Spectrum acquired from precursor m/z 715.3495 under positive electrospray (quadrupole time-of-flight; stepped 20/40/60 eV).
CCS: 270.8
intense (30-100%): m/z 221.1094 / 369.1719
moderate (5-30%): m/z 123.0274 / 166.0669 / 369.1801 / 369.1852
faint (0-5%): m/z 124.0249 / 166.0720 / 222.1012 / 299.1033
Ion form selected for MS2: [2M+Na]+. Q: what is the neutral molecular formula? C18H23FN4O2. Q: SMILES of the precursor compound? CC(C)(C)c1nc(CN2CCN(C(=O)c3ccc(F)cc3)CC2)no1.
